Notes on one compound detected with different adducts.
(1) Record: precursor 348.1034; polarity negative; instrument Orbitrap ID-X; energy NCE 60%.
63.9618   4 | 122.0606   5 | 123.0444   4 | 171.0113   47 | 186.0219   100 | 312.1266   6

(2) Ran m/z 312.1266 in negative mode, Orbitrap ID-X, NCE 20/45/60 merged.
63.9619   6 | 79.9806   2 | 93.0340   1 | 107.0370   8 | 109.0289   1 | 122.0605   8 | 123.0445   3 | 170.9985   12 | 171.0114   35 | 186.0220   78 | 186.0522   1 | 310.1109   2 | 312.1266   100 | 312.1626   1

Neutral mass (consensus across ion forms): 313.1340 from 348.1034 as [M+Cl]-, 313.1339 from 312.1266 as [M-H]-
Formula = C15H23NO4S
Fragments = from the [M-H]- precursor, 186.0220 C7H8NO3S-; 171.0114 C7H7O3S-; 170.9985 C6H5NO3S-; 63.9619 O2S-
Smiles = COc1cccc(S(=O)(=O)NCC(O)C2CCCCC2)c1
